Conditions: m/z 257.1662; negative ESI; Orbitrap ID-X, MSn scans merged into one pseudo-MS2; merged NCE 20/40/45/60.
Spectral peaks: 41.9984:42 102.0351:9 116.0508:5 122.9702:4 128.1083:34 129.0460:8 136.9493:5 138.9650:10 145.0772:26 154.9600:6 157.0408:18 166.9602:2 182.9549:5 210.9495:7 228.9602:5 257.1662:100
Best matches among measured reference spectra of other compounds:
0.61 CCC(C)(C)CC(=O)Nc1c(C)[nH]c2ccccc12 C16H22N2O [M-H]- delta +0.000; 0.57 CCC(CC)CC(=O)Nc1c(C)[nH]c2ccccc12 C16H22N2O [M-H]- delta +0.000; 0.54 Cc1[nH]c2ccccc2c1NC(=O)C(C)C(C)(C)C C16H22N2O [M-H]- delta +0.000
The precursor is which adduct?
[M-H]-
Which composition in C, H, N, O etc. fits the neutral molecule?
C16H22N2O
SMILES:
Cc1[nH]c2ccccc2c1NC(=O)CCC(C)(C)C
